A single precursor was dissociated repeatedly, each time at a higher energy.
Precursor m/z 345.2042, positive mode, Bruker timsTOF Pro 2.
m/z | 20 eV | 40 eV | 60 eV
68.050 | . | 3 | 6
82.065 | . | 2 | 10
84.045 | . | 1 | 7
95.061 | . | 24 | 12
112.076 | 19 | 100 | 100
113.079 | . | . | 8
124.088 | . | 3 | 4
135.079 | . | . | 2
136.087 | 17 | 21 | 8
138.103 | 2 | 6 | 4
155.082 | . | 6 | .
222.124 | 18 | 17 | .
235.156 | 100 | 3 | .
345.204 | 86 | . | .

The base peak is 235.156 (C12H19N4O+) when the collision energy is low and 112.076 (C6H10NO+) when it is high.
Question: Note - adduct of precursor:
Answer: [M+H]+
Question: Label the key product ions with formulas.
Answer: 235.156 C12H19N4O+, 222.124 C11H16N3O2+, 136.087 C7H10N3+, 112.076 C6H10NO+, 95.061 C5H7N2+
Question: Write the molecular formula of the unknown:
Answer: C17H24N6O2
Question: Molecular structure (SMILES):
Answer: CC1OCCN(Cc2nnc(C3CC3)n2C)C1c1nc(C2CC2)no1
